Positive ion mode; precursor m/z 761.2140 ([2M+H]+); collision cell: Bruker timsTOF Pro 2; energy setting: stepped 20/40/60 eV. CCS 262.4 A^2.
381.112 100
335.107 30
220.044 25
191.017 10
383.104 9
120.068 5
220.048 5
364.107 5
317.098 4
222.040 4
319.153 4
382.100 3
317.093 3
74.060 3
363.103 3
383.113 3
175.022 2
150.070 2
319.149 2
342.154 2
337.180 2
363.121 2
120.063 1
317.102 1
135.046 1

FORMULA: C17H20N2O6S
RDBE: 9
GROUPS: carboxylic acid; amide; alcohol; sulfonamide; benzene ring
SMILES: CC(O)(CNC(=O)CCNS(=O)(=O)c1ccc2ccccc2c1)C(=O)O
